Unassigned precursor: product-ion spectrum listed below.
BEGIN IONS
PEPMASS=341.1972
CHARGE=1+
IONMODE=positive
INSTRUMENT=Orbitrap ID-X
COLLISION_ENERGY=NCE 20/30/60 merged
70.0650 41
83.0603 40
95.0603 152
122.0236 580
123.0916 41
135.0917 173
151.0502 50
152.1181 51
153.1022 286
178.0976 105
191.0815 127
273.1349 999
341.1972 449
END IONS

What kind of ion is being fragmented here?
[M+H]+
Based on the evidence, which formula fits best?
C19H24N4O2
Does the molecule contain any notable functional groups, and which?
amide, pyridine, pyrazole
Q: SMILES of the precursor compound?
Cc1cnn(CC2CN(C(=O)c3ccc(OC4CCCC4)nc3)C2)c1
